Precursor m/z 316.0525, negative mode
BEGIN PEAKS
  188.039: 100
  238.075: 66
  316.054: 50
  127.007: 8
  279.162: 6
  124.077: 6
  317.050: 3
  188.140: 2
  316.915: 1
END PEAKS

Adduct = [M-H]-
Neutral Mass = 317.0601
Formula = C12H16ClN3O3S
Smiles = CS(=O)(=O)N1CCCCC1C(=O)Nc1ccc(Cl)cn1
Name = N-(5-chloropyridin-2-yl)-1-methanesulfonylpiperidine-2-carboxamide
Instrument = Bruker timsTOF Pro 2
Collision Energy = 20 eV
Ccs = 169.3
